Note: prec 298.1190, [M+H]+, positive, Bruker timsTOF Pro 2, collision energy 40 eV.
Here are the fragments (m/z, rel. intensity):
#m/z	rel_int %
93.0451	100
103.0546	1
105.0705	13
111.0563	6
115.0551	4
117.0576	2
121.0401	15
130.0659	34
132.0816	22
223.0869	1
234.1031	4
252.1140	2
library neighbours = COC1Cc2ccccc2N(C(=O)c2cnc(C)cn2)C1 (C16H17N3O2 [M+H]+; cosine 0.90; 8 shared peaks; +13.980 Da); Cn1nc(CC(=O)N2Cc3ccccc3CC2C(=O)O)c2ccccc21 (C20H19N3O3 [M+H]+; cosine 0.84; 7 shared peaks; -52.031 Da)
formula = C16H15N3O3
fragments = 132.0816 C9H10N+, 130.0659 C9H8N+, 121.0401 C6H5N2O+, 105.0705 C8H9+, 93.0451 C5H5N2+
rdbe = 11
smiles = C(=O)(c1cnc(C)cn1)N1Cc2ccccc2CC1C(=O)O
